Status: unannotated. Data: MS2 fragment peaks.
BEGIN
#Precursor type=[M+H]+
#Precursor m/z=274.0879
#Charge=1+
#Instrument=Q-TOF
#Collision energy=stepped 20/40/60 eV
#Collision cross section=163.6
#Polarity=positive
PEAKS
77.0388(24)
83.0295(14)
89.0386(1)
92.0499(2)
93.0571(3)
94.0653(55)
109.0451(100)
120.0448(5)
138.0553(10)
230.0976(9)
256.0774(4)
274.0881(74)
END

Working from [M+H]+: M = 274.0879 - 1.0073 = 273.0806 Da.
Candidates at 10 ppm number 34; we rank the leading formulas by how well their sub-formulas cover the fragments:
C15H12FNO3 +1.8 ppm, 99%
C9H13FN5O2P +5.6 ppm, 98%
C8H9F2N7O2 +7.5 ppm, 94%
C12H13F2NO4 -2.3 ppm, 93%
C8H12FN7OS -0.7 ppm, 89%
C15H12FNO3 accounts for the largest share of fragment intensity and is selected (+1.8 ppm, RDBE 10).
Main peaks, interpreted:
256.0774 C15H11FNO2+, loss of water (H2O)
230.0976 C14H13FNO+, loss of carbon dioxide (CO2)
138.0553 C7H8NO2+, loss of C8H5FO
120.0448 C7H6NO+, loss of C8H7FO2
109.0451 C7H6F+, loss of C8H7NO3; fluorobenzyl
94.0653 C6H8N+, loss of C9H5FO3
77.0388 C6H5+, loss of C9H8FNO3; phenyl
Here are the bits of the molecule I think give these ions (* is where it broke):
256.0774 *C(=O)c1ccc(NC(=O)Cc2ccccc2F)cc1
230.0976 *c1ccc(NC(=O)Cc2ccccc2F)cc1
138.0553 *Nc1ccc(C(=O)O)cc1
109.0451 *Cc1ccccc1F
Verdict: c1cc(C(=O)O)ccc1NC(=O)Cc1ccccc1F (formula C15H12FNO3).
